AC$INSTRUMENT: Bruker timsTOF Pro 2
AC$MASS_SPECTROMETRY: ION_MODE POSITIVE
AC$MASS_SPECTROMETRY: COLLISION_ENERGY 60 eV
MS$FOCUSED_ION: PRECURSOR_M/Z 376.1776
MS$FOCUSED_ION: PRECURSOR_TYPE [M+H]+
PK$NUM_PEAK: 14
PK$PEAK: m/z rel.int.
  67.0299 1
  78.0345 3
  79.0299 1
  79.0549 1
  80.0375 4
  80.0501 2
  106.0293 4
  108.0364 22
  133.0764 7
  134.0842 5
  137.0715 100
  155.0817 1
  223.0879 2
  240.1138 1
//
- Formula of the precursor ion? C21H22N5O2+
- Peak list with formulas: 137.0715 C7H9N2O+, 134.0842 C8H10N2+, 133.0764 C8H9N2+, 106.0293 C6H4NO+, 80.0375 C4H4N2+
- Precursor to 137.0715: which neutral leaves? C14H13N3O
- What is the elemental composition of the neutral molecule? C21H21N5O2
- Structure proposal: CCCc1cc(C(=O)Nc2ccc3c(c2)CCN3C(=O)c2cccnc2)[nH]n1
- Which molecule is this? 3-propyl-N-[1-(pyridine-3-carbonyl)-2,3-dihydro-1H-indol-5-yl]-1H-pyrazole-5-carboxamide
